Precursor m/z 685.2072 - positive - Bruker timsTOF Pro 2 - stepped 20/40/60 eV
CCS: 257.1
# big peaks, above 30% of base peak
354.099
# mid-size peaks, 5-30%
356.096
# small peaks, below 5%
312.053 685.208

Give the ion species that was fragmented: [2M+Na]+
Anyone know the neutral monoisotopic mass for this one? 331.1088
Formula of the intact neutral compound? C17H18ClN3O2
Which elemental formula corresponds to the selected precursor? C34H36Cl2N6NaO4+
Compound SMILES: CC1CC(C(=O)Nc2nccn(C)c2=O)(c2cccc(Cl)c2)C1
